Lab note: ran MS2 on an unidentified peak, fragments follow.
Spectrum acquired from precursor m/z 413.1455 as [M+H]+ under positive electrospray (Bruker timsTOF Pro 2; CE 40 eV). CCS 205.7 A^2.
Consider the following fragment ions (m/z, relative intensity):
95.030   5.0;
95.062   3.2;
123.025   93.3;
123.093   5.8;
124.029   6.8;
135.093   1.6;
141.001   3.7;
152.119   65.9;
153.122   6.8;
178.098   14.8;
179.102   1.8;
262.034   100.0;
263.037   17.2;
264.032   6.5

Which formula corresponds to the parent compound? C21H21FN4O2S. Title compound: 3-fluoro-N-{5-[3-(1H-imidazol-2-yl)piperidine-1-carbonyl]-4-methylthiophen-2-yl}benzamide. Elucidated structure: Cc1cc(NC(=O)c2cccc(F)c2)sc1C(=O)N1CCCC(c2ncc[nH]2)C1.
